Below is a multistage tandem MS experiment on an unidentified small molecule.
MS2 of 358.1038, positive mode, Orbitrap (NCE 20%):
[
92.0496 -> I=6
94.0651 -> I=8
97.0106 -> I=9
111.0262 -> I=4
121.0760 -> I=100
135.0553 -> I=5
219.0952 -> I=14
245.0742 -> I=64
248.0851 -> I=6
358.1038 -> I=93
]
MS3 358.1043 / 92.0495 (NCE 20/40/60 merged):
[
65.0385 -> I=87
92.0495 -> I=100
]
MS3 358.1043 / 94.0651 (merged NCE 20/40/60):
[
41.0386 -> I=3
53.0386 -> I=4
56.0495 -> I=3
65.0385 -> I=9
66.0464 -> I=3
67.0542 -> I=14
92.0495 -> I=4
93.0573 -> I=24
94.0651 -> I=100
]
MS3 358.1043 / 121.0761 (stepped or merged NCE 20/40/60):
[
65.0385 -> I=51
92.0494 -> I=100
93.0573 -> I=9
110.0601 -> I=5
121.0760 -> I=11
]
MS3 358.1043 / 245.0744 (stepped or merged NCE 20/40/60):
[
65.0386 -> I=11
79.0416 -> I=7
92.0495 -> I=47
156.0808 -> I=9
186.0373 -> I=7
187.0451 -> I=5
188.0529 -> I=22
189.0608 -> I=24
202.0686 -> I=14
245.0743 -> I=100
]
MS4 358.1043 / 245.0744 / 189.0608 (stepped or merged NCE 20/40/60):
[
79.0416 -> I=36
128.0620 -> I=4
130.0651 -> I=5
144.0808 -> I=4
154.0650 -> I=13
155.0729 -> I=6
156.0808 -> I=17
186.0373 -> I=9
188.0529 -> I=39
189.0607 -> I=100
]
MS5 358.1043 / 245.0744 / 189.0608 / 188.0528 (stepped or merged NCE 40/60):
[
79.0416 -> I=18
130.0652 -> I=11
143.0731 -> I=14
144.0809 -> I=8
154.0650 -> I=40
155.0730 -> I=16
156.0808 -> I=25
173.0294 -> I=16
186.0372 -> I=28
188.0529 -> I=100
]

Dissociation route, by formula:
C18H20N3OS2+, minus C12H14N2OS2 gives C6H6N+
C18H20N3OS2+, minus C12H12N2OS2 gives C6H8N+
C18H20N3OS2+, minus C11H11NOS2 gives C7H9N2+
C18H20N3OS2+, minus C5H7NS gives C13H13N2OS+
1. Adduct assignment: [M+H]+
2. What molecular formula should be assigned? C18H19N3OS2
3. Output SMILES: O=C(NCc1cccs1)N(CCc1cccs1)Cc1cccnc1
